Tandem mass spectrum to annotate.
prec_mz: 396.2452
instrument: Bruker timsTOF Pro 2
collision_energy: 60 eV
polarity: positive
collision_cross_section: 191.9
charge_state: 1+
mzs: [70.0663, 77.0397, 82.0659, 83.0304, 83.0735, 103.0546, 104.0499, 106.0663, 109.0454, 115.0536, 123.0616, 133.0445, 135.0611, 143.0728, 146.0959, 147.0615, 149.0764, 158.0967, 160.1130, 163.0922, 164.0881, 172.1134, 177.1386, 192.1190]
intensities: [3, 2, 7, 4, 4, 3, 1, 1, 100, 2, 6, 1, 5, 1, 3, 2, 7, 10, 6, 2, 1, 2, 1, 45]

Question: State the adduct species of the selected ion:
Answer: [M+H]+
Question: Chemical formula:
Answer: C24H30FN3O
Question: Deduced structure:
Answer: O=C(CN1CCCC1Cc1ccc(F)cc1)NCC1CCN(c2ccccc2)C1
